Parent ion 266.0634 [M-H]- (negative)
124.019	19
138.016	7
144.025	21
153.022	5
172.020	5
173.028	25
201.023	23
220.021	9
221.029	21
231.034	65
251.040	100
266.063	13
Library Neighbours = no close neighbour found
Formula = C13H11F2NO3
Fragments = 251.040 C12H7F2NO3-, 231.034 C12H6FNO3-, 221.029 C11H5F2NO2-, 220.021 C11H4F2NO2-, 201.023 C11H4FNO2-, 173.028 C10H4FNO-, 172.020 C10H3FNO-
Smiles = COc1c(C(=O)OC)c[nH]c1-c1ccc(F)cc1F
Instrument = Orbitrap ID-X, MSn scans merged into one pseudo-MS2
Collision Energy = NCE 20/30/40/60 merged
